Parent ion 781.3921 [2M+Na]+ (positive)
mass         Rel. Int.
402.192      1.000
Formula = C21H25N5O2
Instrument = Bruker timsTOF Pro 2
Collision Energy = 20/40/60 eV combined
Ccs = 290.5
